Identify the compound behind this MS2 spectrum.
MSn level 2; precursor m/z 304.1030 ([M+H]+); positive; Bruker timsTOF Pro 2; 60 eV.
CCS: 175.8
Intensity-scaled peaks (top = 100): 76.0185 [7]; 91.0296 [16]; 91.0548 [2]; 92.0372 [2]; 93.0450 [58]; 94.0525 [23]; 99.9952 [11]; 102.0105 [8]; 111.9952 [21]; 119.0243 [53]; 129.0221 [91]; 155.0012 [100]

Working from [M+H]+: M = 304.1030 - 1.0073 = 303.0957 Da.
Considering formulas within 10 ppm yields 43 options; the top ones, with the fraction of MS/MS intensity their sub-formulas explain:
C8H14ClN9O2 -0.6 ppm, 100%
C13H16ClF2N3O +2.4 ppm, 100%
C11H12F3N5O2 +4.7 ppm, 100%
Product-ion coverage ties C13H16ClF2N3O with C8H14ClN9O2; formula assigned as C13H16ClF2N3O (+2.4 ppm, RDBE 6).
Here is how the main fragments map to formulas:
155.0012 C6H4ClN2O+, loss of C7H13F2N
119.0243 C6H3N2O+, loss of C7H14ClF2N
111.9952 C5H3ClN+, loss of C8H14F2N2O
94.0525 C5H6N2+, loss of C8H11ClF2NO
93.0450 C5H5N2+, loss of C8H12ClF2NO
91.0296 C5H3N2+, loss of C8H14ClF2NO
76.0185 C5H2N+, loss of C8H15ClF2N2O
This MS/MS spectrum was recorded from C1CC(F)(F)CCC1(C)NC(=O)Nc1cncc(Cl)c1, which has the formula C13H16ClF2N3O.
